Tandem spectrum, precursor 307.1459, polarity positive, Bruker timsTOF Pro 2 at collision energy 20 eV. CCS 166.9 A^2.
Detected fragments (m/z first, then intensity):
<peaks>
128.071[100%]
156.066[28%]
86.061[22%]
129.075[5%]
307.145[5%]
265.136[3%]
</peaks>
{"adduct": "[M+H]+", "neutral_mass": "306.1380", "formula": "C16H19FN2O3", "smiles": "CC(=O)N1CC(O)CC1C(=O)NC1(c2ccccc2F)CC1", "name": "(2R,4R)-1-acetyl-N-[1-(2-fluorophenyl)cyclopropyl]-4-hydroxypyrrolidine-2-carboxamide"}
